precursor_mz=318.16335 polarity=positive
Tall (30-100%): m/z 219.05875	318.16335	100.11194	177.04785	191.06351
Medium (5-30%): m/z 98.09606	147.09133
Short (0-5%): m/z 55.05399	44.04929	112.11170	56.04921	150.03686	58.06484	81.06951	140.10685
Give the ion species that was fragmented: [M+H]+
Elemental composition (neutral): C17H23N3OS
What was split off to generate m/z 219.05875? C6H13N
Putative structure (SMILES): Cc1cc2nc(SCC(=O)N3CCCCCC3)[nH]c2cc1C
Instrument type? Orbitrap ID-X
CE: NCE 20/30/60 merged
